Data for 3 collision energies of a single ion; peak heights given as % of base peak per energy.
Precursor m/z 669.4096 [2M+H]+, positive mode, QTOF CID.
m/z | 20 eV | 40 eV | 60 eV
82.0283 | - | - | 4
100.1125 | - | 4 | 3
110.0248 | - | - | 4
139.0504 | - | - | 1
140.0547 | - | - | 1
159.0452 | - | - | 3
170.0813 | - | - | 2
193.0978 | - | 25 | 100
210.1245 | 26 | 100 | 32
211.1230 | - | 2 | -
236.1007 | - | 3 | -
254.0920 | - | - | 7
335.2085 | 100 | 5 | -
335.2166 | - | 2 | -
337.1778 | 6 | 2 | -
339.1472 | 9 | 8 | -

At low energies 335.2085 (C17H27N4O3+) dominates the spectrum; 193.0978 (C10H13N2O2+) does so at high energies.
1. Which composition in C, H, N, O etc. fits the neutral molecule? C17H26N4O3
2. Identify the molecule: 1-cyclohexyl-3-[1-(3-methyl-1,2-oxazole-5-carbonyl)piperidin-4-yl]urea
3. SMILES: Cc1cc(C(=O)N2CCC(NC(=O)NC3CCCCC3)CC2)on1
